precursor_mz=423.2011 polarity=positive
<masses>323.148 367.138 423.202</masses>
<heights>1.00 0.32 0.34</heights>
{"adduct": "[M+Na]+", "formula": "C21H28N4O4", "fragments": "367.138 C17H20N4NaO4+, 323.148 C16H20N4NaO2+", "smiles": "Cc1noc(-c2ccc(C(=O)NC3(C)CCN(C(=O)OC(C)(C)C)CC3)cc2)n1", "instrument": "Bruker timsTOF Pro 2", "collision_energy": "20/40/60 eV combined", "ccs": "212.9"}
